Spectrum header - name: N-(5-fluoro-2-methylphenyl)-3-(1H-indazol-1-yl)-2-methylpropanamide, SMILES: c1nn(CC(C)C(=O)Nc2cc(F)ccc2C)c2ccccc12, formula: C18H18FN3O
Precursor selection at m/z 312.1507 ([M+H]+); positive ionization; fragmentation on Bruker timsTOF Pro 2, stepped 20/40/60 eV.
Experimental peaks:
**intense** 131.061 187.088
**moderate** 77.040 103.055 104.051 176.088 194.098
**faint** 69.035 109.046 119.061 159.093 166.103 312.152
Ion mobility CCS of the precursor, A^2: 176.1
